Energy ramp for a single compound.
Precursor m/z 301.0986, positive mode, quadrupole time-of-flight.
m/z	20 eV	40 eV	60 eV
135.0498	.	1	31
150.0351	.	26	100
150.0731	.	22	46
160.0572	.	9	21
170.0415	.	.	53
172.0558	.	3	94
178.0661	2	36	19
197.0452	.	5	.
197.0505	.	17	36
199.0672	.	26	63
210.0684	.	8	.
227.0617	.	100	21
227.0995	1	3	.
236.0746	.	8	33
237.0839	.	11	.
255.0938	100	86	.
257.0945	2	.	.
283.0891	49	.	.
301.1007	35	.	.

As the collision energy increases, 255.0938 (C15H12FN2O+) gives way to 150.0351 (C8H5FNO+) as the dominant ion.
ADDUCT: [M+H]+
FORMULA: C16H13FN2O3
SMILES: O=C(O)c1ccc(C(=O)N2CCCc3cc(F)ccc32)cn1
NAME: 5-(6-fluoro-1,2,3,4-tetrahydroquinoline-1-carbonyl)pyridine-2-carboxylic acid
